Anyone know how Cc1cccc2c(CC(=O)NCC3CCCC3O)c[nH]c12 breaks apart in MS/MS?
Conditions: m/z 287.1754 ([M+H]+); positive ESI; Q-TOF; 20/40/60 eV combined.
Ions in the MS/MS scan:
81.070:39  91.055:26  98.097:112  115.055:44
116.108:29  142.067:41  143.074:72  144.082:1000
173.108:30  201.103:83  269.166:248  287.177:30
